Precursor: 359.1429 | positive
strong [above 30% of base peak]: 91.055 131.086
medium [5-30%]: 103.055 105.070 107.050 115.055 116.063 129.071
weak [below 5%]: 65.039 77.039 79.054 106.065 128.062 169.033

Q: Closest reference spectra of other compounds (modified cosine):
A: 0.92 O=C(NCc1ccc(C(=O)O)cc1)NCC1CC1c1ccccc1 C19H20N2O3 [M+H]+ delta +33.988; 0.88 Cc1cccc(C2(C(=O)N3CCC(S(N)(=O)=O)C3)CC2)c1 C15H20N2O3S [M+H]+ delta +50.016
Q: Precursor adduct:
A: [M+H]+
Q: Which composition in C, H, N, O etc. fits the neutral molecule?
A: C19H22N2O3S
Q: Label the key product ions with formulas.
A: 169.033 C8H9O2S+, 131.086 C10H11+, 129.071 C10H9+, 116.063 C9H8+, 115.055 C9H7+, 105.070 C8H9+, 103.055 C8H7+, 91.055 C7H7+
Q: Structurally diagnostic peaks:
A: 91.055 = benzyl/tropylium, 77.039 = phenyl
Q: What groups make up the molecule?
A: sulfone; urea; benzene ring
Q: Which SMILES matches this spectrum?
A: O=S(C)(=O)c1ccc(CNC(=O)NC2CC(c3ccccc3)C2)cc1
Q: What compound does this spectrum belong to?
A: 1-[(4-methanesulfonylphenyl)methyl]-3-(3-phenylcyclobutyl)urea
Q: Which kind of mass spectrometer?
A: Bruker timsTOF Pro 2
Q: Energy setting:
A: 40 eV
Q: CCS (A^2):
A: 191.4
